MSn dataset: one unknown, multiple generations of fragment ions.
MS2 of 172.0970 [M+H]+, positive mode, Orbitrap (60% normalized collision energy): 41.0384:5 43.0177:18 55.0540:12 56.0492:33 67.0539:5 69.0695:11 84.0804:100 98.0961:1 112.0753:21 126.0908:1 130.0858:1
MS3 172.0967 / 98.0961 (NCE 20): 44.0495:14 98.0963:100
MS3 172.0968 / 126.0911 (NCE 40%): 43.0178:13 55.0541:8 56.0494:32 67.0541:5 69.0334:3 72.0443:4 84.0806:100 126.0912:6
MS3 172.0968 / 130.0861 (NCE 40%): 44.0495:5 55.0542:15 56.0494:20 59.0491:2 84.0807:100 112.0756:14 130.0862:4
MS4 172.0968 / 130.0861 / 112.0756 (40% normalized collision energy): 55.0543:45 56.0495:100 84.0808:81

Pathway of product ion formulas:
C8H14NO3+, minus C2H2O3 gives C6H12N+
C8H14NO3+, minus CH2O2 gives C7H12NO+
C8H14NO3+, minus C2H2O gives C6H12NO2+, minus H2O gives C6H10NO+
So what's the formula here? C8H13NO3. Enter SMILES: CC(=O)N1CCCC(C(=O)O)C1.
